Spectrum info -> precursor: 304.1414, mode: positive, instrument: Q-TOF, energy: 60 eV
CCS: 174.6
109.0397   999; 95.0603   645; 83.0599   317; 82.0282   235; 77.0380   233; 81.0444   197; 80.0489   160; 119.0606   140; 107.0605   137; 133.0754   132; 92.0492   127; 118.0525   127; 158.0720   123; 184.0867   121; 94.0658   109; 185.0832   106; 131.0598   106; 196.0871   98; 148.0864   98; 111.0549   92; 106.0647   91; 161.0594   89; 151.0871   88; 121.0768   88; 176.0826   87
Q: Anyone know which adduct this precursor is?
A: [M+H]+
Q: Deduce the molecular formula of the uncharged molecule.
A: C14H17N5O3
Q: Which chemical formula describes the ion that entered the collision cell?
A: C14H18N5O3+
Q: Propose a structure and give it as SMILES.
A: COc1nccc(C(=O)NC2CCOC2c2ccnn2C)n1
